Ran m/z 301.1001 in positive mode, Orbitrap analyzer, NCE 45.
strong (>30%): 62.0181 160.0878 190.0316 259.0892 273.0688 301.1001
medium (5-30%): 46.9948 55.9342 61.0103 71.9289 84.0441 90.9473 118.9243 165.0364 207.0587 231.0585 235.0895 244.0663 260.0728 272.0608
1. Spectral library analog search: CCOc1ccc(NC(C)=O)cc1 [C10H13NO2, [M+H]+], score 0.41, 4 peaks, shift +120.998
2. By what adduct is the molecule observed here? [M+H]+
3. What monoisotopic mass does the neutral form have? 300.0932
4. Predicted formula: C16H16N2O2S
5. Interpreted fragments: 273.0688 C14H13N2O2S+, 272.0608 C14H12N2O2S+, 259.0892 C14H15N2OS+, 244.0663 C13H12N2OS+, 231.0585 C12H11N2OS+
6. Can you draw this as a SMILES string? CCOc1ccc(-c2c(C)sc3nc(=O)cc(C)n23)cc1
